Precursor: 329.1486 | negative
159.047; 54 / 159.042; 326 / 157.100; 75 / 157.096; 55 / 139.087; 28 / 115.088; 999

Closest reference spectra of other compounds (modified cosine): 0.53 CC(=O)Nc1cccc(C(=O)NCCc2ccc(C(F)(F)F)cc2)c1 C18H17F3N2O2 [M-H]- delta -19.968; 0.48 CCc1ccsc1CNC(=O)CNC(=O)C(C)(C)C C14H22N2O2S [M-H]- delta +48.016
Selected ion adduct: [M-H]-
Chemical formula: C16H21F3N2O2
Determine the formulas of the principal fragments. 159.042 C8H6F3-, 157.100 C7H13N2O2-, 115.088 C5H11N2O-
Structure, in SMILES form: CC(=O)NC(C(=O)NCCc1ccc(C(F)(F)F)cc1)C(C)C
MS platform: Bruker timsTOF Pro 2
Collision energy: 40 eV
CCS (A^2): 178.8
